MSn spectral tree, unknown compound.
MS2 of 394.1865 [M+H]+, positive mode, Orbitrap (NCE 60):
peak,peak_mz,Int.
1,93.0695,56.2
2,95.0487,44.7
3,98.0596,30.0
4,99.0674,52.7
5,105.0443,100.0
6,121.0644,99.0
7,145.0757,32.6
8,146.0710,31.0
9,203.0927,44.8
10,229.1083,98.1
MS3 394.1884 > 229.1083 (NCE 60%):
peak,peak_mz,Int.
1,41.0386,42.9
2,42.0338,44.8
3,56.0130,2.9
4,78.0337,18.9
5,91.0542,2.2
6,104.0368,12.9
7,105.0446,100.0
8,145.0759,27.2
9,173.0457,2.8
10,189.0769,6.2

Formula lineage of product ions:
C21H24N5O3+ -(C9H11NO2)-> C12H13N4O+
1. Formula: C21H23N5O3
2. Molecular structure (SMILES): CC(Oc1ccccc1)C(=O)NCCn1nc(-c2cccnc2)n(C2CC2)c1=O
